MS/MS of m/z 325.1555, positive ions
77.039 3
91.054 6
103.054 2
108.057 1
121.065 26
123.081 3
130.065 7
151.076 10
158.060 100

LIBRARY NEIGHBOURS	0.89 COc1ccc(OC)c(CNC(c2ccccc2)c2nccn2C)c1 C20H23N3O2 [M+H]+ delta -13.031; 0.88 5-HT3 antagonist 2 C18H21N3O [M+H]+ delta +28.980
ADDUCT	[M+H]+
CANDIDATE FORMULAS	C19H20N2O3 (+2.6 ppm), C13H21N6O2P (+5.7 ppm), C9H21ClF4N6 (+9.2 ppm), C9H24N8OS2 (-10.0 ppm); 43 CHNOPSFCl formulas within 10 ppm
FORMULA	C19H20N2O3
DIAGNOSTIC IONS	130.065 = indolylmethyl (quinolinium); 91.054 = benzyl/tropylium; 77.039 = phenyl
GROUPS	amide, methoxy, benzene ring, indole
SMILES	COc1ccc(OC)cc1CNC(=O)c1cn(C)c2ccccc12
INSTRUMENT	Bruker timsTOF Pro 2
COLLISION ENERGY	40 eV
CCS	179.6
